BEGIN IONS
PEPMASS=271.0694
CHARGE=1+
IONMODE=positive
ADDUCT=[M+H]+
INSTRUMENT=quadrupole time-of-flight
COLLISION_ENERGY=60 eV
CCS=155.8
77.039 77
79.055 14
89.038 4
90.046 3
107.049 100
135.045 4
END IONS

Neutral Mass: 270.0616
Precursor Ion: C12H10F3N2O2+
Fragments: 135.045 C8H7O2+; 107.049 C7H7O+; 89.038 C7H5+; 79.055 C6H7+; 77.039 C6H5+
Diagnostic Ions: 77.039 = phenyl
Formula: C12H9F3N2O2
Rdbe: 8
Groups: carboxylic acid, benzene ring, pyrazole, trifluoromethyl
Smiles: O=C(O)c1ccc(Cn2ccc(C(F)(F)F)n2)cc1
